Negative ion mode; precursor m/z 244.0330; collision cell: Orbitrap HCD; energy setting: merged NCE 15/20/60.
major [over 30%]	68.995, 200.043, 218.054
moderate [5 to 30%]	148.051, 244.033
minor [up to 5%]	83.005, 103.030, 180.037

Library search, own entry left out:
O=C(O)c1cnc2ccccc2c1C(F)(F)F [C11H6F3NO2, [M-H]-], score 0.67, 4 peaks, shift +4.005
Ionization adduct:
[M-H]-
What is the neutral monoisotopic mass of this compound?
245.0412
Formula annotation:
C9H6F3N3O2
Q: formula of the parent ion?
C9H5F3N3O2-
Annotate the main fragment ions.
200.043 C8H5F3N3-, 68.995 CF3-
Which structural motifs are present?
carboxylic acid; pyridine; imidazole; trifluoromethyl
Identify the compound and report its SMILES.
Cn1c(C(F)(F)F)nc2cncc(C(=O)O)c21
